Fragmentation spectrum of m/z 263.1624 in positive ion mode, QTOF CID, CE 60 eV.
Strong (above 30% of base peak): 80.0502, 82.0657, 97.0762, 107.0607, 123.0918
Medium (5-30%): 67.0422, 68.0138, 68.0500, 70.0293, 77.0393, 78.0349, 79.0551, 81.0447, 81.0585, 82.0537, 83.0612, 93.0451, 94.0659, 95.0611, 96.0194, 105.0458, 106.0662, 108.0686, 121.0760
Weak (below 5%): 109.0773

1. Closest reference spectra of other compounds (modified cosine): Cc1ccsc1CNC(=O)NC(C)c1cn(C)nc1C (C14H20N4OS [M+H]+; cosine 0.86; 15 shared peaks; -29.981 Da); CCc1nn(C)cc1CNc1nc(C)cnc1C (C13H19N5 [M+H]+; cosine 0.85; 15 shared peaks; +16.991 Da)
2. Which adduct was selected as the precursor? [M+H]+
3. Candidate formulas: C12H18N6O (+3.5 ppm), C12H26N2S2 (+5.3 ppm), C16H22O3 (-6.8 ppm); 12 CHNOPSFCl formulas within 10 ppm
4. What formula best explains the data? C12H18N6O
5. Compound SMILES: n1c(C)c(C(C)NC(=O)c2cnnn2CC)cn1C
6. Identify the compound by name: N-[1-(1,3-dimethyl-1H-pyrazol-4-yl)ethyl]-1-ethyl-1H-1,2,3-triazole-5-carboxamide
